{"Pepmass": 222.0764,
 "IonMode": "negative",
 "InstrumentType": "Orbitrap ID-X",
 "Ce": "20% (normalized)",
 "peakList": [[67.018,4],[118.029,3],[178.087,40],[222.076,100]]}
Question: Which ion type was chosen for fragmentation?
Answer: [M-H]-
Question: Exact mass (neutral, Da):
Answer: 223.0845
Question: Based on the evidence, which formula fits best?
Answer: C11H13NO4
Question: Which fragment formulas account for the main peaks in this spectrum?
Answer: 178.087 C10H12NO2-; 118.029 C7H4NO-; 67.018 C4H3O-
Question: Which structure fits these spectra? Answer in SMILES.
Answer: O=C(O)C1CCN(C(=O)c2ccco2)CC1
